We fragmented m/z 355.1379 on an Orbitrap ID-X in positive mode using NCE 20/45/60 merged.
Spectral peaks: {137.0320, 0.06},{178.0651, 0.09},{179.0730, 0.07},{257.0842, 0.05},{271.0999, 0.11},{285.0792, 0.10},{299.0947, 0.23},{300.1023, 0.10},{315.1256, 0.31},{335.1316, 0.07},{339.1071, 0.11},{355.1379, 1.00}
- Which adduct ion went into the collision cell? [M+H]+
- Give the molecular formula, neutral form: C16H17F3N4O2
- Deduced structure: c1cc(OC)c(OC)cc1Nc1ncc(C(F)(F)F)c(NC2CC2)n1
